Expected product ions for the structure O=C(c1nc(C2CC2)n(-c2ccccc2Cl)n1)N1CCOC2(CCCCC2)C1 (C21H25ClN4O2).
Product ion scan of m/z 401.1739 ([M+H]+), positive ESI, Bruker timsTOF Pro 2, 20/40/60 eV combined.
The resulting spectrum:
SHORT: 95.0861 / 99.0003 / 111.0004 / 138.1287 / 139.0067 / 179.0015 / 290.0841 | MEDIUM: 151.0067 / 245.0599 / 264.0543 / 289.0859 | TALL: 246.0441 / 307.0965 / 401.1756
Ion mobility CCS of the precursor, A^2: 195.7
